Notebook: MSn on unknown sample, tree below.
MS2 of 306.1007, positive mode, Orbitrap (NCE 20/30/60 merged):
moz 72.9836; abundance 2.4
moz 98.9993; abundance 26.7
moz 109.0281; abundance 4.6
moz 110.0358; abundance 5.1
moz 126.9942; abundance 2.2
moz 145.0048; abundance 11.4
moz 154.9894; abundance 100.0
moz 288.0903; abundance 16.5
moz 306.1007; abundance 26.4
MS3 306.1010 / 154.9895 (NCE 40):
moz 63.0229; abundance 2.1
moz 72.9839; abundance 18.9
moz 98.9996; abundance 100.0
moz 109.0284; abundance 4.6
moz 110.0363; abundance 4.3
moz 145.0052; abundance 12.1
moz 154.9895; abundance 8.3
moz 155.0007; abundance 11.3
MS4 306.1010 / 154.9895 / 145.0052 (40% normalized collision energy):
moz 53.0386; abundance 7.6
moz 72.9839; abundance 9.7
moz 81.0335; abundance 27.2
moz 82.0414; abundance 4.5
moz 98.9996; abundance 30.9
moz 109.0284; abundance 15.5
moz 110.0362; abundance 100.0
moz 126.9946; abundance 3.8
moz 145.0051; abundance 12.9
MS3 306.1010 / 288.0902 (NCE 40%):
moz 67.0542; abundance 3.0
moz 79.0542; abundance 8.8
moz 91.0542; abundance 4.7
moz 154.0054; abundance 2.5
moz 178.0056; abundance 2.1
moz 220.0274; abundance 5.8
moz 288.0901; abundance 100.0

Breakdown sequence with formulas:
C15H17ClN3O2+, minus C8H13N3 gives C7H4ClO2+
C15H17ClN3O2+, minus H2O gives C15H15ClN3O+
Adduct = [M+H]+
Formula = C15H16ClN3O2
Smiles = O=C(Nc1cc(C2CCCC2)[nH]n1)c1cc(O)ccc1Cl
